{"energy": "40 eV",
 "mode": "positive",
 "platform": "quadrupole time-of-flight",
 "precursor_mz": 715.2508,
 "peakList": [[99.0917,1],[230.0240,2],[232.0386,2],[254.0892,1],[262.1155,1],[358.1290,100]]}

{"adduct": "[2M+H]+", "neutral_mass": "357.1213", "formula": "C15H15F4N5O", "precursor_ion": "C30H31F8N10O2+", "groups": "amide; secondary amine; benzene ring; trifluoromethyl; aryl fluoride", "smiles": "O=C(c1nnn(-c2ccccc2F)c1C(F)(F)F)N1CCCNCC1"}
